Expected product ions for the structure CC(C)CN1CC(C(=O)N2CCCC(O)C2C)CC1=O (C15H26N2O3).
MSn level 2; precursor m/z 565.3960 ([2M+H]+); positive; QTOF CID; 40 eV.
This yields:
86.097 17 C5H12N+
116.107 3 C6H14NO+
198.113 37 C10H16NO3+
283.202 100 C15H27N2O3+
CCS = 239.6
